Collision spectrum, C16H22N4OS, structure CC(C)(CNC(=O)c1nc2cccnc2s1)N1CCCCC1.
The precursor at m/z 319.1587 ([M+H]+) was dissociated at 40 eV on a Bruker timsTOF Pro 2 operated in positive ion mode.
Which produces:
# w (≤ 5 %)
153.013 175.034 191.065 183.149 [C10H19N2O+] 201.035 98.060 [C5H8NO+] 192.023 [C8H6N3OS+]
# m (5–30 %)
137.018 [C6H5N2S+] 206.075 [C10H12N3S+] 189.048 165.049 162.013 [C7H4N3S+] 181.007 180.024 [C7H6N3OS+] 149.017
# s (> 30 %)
216.059 [C11H10N3S+] 162.996 [C7H3N2OS+] 234.070 [C11H12N3OS+] 86.097 [C5H12N+] 135.002 [C6H3N2S+]
Ion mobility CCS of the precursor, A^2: 177.3
